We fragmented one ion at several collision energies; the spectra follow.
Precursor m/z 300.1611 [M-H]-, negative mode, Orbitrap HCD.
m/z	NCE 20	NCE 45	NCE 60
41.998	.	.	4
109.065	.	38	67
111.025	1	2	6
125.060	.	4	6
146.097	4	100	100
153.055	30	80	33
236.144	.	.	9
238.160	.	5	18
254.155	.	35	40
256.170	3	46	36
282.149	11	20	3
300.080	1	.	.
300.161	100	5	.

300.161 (C18H22NO3-) rules the low-energy spectrum, and 146.097 (C10H12N-) rules the high-energy one.
Major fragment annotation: 282.149 C18H20NO2-, 256.170 C17H22NO-, 254.155 C17H20NO-, 238.160 C17H20N-, 153.055 C8H9O3-, 146.097 C10H12N-, 109.065 C7H9O-. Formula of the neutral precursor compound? C18H23NO3. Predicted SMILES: O=C(O)C1CCCCC1C(=O)Nc1cccc2c1CCCC2.
